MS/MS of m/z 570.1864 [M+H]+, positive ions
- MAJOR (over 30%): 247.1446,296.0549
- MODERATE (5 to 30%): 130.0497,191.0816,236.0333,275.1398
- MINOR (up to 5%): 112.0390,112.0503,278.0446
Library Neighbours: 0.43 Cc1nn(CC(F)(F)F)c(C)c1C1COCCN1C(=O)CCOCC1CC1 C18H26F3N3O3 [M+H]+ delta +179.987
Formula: C26H27F4N3O7
Fragments: 247.1446 C14H19N2O2+; 236.0333 C9H6F4NO2+; 130.0497 C5H8NO3+
Class: Organic acids and derivatives > Peptidomimetics > Hybrid peptides
Smiles: CC(NC(=O)C(=O)Nc1ccccc1C(C)(C)C)C(=O)NC(CC(=O)O)C(=O)COc1c(F)c(F)cc(F)c1F
Name: Emricasan
Instrument: Orbitrap ID-X
Collision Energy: NCE 20%
